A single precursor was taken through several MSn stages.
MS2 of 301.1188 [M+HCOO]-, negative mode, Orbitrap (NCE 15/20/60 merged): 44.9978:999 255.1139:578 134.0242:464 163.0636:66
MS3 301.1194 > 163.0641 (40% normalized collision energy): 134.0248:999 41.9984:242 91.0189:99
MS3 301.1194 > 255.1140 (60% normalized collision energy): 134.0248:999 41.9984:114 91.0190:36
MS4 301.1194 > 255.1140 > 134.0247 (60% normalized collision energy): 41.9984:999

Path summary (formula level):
C16H17N2O4- -(C7H8NO2)-> C9H9NO2-
C16H17N2O4- -(CH2O2)-> C15H15N2O2- -(C8H11N)-> C7H4NO2-
formula: C15H16N2O2
smiles: C(=O)(CC)Nc1cccc(OCc2cccnc2)c1
